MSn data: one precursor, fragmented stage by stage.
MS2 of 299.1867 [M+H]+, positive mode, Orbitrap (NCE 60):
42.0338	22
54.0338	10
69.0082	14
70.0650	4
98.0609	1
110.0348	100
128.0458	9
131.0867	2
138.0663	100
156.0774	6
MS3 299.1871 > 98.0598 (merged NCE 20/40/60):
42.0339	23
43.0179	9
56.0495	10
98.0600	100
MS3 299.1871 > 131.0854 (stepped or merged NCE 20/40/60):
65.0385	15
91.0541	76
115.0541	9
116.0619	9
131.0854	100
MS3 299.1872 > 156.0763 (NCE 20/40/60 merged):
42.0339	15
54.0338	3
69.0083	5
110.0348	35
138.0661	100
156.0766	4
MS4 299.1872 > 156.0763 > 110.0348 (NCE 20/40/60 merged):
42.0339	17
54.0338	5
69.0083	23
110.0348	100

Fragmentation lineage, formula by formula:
C17H23N4O+ -(C12H15N3)-> C5H8NO+
C17H23N4O+ -(C7H12N4O)-> C10H11+
formula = C17H22N4O
smiles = CCn1nc(C)c(C(=O)N2CCCCCc3ccccc32)n1
